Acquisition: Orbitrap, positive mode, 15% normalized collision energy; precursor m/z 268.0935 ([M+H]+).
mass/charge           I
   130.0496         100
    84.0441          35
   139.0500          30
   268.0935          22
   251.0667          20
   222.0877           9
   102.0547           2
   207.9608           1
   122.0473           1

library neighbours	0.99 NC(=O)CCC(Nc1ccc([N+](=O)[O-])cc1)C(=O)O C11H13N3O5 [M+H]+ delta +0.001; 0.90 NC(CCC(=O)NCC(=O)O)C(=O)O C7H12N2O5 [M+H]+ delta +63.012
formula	C11H13N3O5
fragments	251.0667 C11H11N2O5+; 222.0877 C10H12N3O3+; 139.0500 C6H7N2O2+; 130.0496 C5H8NO3+; 84.0441 C4H6NO+
class	Carboxylic acids and derivatives / Amino acids, peptides, and analogues
smiles	NC(CCC(=O)Nc1ccc([N+](=O)[O-])cc1)C(=O)O
